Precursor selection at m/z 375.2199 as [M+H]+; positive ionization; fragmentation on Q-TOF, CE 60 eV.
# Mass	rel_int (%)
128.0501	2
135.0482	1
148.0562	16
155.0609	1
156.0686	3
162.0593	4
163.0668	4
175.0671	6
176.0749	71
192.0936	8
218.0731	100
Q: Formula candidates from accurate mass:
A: C20H27FN4O2 (+2.2 ppm), C15H28ClFN8 (+4.5 ppm), C15H30N6O3S (+7.0 ppm), C10H31ClN10OS (+9.3 ppm); 54 CHNOPSFCl formulas within 10 ppm
Q: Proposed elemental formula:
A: C20H27FN4O2
Q: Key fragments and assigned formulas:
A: 218.0731 C11H9FN3O+, 192.0936 C10H11FN3+, 176.0749 C10H9FN2+, 175.0671 C10H8FN2+, 162.0593 C9H7FN2+
Q: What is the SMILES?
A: c1(-n2ccnc2)ccc(CNC(=O)NC(CCO)C2CCCCC2)cc1F
